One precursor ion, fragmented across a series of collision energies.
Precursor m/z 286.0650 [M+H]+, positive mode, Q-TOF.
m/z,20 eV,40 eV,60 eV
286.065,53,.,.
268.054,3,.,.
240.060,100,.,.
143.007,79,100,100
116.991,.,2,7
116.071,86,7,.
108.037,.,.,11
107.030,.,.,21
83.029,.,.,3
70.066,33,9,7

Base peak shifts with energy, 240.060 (C12H12ClFNO+) first, then 143.007 (C7H5ClF+) at the top of the ramp.
1. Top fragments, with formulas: 240.060 C12H12ClFNO+; 143.007 C7H5ClF+; 116.071 C5H10NO2+; 108.037 C7H5F+; 107.030 C7H4F+; 70.066 C4H8N+
2. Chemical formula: C13H13ClFNO3
3. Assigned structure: c1ccc(F)c(CC(=O)N2CCCC2C(=O)O)c1Cl
